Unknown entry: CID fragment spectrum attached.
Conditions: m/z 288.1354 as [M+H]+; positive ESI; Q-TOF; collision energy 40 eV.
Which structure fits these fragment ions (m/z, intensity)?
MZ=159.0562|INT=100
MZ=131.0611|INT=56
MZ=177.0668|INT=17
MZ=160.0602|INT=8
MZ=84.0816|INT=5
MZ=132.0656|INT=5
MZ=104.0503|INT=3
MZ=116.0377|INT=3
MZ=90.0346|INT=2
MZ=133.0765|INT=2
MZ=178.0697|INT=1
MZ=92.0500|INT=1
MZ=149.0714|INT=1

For [M+H]+ the neutral molecule weighs 288.1354 - 1.0073 = 287.1281.
With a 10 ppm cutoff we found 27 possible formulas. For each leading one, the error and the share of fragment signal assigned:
C8H23ClN5O2P +1.2 ppm, 63%
C15H17N3O3 +3.9 ppm, 96%
C13H14FN7 -4.7 ppm, 85%
C11H21F3NO2P +6.7 ppm, 64%
C8H14FN9O2 +9.3 ppm, 96%
Tied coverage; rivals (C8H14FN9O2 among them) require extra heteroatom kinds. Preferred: C15H17N3O3, +3.9 ppm, RDBE 9.
Assigned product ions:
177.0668 C9H9N2O2+, loss of C6H9NO
159.0562 C9H7N2O+, loss of C6H11NO2
131.0611 C8H7N2+, loss of C7H11NO3
84.0816 C5H10N+, loss of C10H8N2O3
Substructures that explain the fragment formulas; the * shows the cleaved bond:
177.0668 *OC(=O)c1ccc2c(c1)ncn2C
159.0562 *C(=O)c1ccc2c(c1)ncn2C
131.0611 *c1ccc2c(c1)ncn2C
In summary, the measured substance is Cn1cnc2cc(C(=O)OCC(=O)N3CCCC3)ccc21, of composition C15H17N3O3.
